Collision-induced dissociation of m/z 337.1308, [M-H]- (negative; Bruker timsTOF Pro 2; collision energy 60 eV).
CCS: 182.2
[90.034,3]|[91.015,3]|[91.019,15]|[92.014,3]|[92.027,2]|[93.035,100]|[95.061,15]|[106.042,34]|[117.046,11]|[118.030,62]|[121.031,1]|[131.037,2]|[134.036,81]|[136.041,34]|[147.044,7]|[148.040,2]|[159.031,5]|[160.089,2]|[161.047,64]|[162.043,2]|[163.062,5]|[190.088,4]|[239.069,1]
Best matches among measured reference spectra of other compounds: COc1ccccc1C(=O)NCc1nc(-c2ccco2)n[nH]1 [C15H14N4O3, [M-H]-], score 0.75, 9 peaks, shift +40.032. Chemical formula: C18H18N4O3. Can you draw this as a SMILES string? O=C(NCc1nc(-c2ccco2)n[nH]1)c1ccccc1OCC1CC1.
